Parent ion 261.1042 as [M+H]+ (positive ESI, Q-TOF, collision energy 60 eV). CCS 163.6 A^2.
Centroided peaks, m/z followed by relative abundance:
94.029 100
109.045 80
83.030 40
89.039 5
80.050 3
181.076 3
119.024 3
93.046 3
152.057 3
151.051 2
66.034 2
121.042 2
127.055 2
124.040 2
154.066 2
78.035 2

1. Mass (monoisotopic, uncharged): 260.0961
2. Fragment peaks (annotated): 109.045 C7H6F+
3. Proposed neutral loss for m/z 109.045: C7H8N2O2
4. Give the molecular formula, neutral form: C14H13FN2O2
5. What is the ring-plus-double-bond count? 9
6. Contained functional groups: ester; methoxy; aniline nitrogen; benzene ring; pyridine; aryl fluoride
7. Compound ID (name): methyl 5-{[(4-fluorophenyl)methyl]amino}pyridine-3-carboxylate
8. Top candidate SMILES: COC(=O)c1cncc(NCc2ccc(F)cc2)c1
